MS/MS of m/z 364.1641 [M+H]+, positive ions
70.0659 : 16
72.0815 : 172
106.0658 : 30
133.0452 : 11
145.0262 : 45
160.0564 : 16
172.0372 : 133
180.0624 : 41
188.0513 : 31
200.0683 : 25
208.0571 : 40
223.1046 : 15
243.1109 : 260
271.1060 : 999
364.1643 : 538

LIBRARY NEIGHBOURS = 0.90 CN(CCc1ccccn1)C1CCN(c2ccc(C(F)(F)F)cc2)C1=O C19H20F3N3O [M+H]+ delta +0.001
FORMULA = C19H20F3N3O
PRECURSOR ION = C19H21F3N3O+
FRAGMENTS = 271.1060 C13H14F3N2O+; 243.1109 C12H14F3N2+; 72.0815 C4H10N+
RDBE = 10
SMILES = CN(CCc1ccccn1)C1CCN(c2ccccc2C(F)(F)F)C1=O
INSTRUMENT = Bruker timsTOF Pro 2
COLLISION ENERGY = 20/40/60 eV combined
CCS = 177.7
